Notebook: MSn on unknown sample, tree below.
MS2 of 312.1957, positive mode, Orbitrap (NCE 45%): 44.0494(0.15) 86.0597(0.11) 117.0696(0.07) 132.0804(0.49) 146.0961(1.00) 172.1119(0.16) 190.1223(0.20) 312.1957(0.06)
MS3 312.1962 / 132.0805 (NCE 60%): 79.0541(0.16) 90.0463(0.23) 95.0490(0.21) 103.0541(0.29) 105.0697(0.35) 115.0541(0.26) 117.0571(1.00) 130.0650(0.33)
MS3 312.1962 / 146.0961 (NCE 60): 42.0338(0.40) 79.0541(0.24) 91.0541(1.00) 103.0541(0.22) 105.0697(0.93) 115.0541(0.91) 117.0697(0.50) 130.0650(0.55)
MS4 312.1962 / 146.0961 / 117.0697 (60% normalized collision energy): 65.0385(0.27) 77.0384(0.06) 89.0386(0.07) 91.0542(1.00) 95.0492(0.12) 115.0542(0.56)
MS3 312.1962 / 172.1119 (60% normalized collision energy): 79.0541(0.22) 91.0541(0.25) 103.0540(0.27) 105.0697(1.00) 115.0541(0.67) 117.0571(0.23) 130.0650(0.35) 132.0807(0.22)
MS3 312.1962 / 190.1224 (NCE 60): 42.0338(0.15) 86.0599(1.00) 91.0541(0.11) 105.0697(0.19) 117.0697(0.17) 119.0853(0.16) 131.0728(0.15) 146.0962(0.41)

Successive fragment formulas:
C20H26NO2+, minus C11H16O2 gives C9H10N+
C20H26NO2+, minus C10H14O2 gives C10H12N+, minus CH3N gives C9H9+
C20H26NO2+, minus C8H12O2 gives C12H14N+
C20H26NO2+, minus C8H10O gives C12H16NO+
adduct	[M+H]+
formula	C20H25NO2
smiles	Cc1cccc(C)c1OCC(O)CN1CCc2ccccc2C1
